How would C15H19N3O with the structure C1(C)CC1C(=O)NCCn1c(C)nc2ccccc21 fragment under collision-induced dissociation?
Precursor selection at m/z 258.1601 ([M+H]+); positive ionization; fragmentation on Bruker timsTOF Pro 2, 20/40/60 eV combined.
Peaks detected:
Product m/z	RelativeIntensity (%)
258.1607	13
133.0767	31
126.0918	100
111.0682	2
92.0497	3
83.0490	28
Ion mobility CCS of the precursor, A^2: 156.5
